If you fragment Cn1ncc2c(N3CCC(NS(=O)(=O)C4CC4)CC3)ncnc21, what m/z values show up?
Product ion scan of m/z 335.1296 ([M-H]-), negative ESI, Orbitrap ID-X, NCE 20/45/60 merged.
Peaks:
peak_mz = 335.1295; intensity = 100
peak_mz = 146.0276; intensity = 38
peak_mz = 120.0120; intensity = 28
peak_mz = 148.0623; intensity = 14
peak_mz = 231.1359; intensity = 13
peak_mz = 105.0010; intensity = 11
peak_mz = 64.9697; intensity = 9
peak_mz = 63.9619; intensity = 9
peak_mz = 79.9806; intensity = 9
peak_mz = 176.0935; intensity = 3
peak_mz = 105.9964; intensity = 3
peak_mz = 201.0695; intensity = 3
peak_mz = 149.0824; intensity = 3
